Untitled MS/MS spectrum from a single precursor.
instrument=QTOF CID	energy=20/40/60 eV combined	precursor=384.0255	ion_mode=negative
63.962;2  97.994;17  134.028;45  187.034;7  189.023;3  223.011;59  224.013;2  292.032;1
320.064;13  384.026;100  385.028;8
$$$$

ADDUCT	[M-H]-
NEUTRAL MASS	385.0322
FORMULA	C15H16ClN3O3S2
RDBE	9
SMILES	O=C(Nc1ncc(Cc2ccccc2Cl)s1)N1CCS(=O)(=O)CC1
